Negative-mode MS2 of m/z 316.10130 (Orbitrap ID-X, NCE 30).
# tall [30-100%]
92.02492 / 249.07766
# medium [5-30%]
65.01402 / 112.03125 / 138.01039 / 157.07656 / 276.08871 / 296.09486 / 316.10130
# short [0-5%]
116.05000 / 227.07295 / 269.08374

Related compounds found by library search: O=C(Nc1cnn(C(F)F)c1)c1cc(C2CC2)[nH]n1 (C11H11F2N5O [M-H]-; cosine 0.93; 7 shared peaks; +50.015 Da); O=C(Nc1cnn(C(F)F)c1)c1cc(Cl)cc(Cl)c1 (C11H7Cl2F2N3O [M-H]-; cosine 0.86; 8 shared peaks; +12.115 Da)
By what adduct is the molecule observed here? [M-H]-
Mass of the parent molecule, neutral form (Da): 317.1088
Formula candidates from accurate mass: C17H19NO3S (0.0 ppm), C15H13F2N5O (-0.8 ppm), C7H15ClF3N9 (-1.7 ppm), C10H13F6N5 (+3.3 ppm); 25 CHNOPSFCl formulas within 5 ppm
What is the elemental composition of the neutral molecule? C15H13F2N5O
Parent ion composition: C15H12F2N5O-
What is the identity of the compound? N-[1-(difluoromethyl)-1H-pyrazol-4-yl]-3-methyl-1-phenyl-1H-pyrazole-4-carboxamide
Identify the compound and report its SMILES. Cc1nn(-c2ccccc2)cc1C(=O)Nc1cnn(C(F)F)c1
